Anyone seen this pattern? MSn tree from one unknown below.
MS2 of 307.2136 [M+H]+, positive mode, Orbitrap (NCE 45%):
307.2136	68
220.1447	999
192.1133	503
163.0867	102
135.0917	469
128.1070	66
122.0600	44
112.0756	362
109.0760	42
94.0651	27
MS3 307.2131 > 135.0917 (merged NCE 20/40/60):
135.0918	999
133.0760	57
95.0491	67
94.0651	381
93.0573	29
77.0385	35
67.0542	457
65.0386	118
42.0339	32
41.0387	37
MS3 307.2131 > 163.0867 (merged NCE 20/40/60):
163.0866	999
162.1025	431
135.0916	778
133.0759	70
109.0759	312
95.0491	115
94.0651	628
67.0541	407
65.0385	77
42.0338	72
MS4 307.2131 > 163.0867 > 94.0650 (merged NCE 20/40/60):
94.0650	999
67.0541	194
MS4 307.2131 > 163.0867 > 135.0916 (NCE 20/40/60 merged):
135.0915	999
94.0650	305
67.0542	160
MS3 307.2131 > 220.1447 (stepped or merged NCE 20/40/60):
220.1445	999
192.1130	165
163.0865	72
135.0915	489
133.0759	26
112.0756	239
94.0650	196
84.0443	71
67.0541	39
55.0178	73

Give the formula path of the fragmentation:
C16H27N4O2+ -(C8H16N2O2)-> C8H11N2+
C16H27N4O2+ -(C7H16N2O)-> C9H11N2O+ -(C3H3NO)-> C6H8N+
C16H27N4O2+ -(C7H16N2O)-> C9H11N2O+ -(CO)-> C8H11N2+
C16H27N4O2+ -(C4H9NO)-> C12H18N3O+
{"formula": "C16H26N4O2", "smiles": "Cc1nc2c([nH]1)CC(C(=O)NCCCN1CCOCC1)CC2"}
